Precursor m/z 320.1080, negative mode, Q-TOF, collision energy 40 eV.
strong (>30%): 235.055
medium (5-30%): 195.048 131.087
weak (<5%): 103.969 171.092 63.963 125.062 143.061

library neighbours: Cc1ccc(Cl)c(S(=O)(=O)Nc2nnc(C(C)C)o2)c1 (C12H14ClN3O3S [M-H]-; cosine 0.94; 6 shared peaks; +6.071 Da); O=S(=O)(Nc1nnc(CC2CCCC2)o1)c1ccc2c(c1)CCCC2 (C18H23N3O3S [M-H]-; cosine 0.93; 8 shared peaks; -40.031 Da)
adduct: [M-H]-
candidate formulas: C23H15NO (-0.3 ppm), C9H18F3N3O6 (+1.6 ppm), C15H19N3O3S (+1.8 ppm), C10H14F3N7O2 (-2.6 ppm), C17H17F2NO3 (-7.4 ppm); 51 CHNOPSFCl formulas within 10 ppm
formula: C15H19N3O3S
smiles: CC(C)c1nnc(NS(=O)(=O)c2ccc3c(c2)CCCC3)o1
